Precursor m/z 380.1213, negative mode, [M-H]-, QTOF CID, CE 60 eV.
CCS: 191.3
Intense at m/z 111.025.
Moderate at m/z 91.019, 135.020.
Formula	C18H18F3N3O3
Fragments	135.020 C6H3N2O2-; 111.025 C6H4FO-; 91.019 C6H3O-
Groups	urea; benzene ring; pyridine; pyrrolidine; aryl fluoride
Smiles	O=C(Nc1cccnc1OCC(F)F)N1CCC(Oc2cccc(F)c2)C1
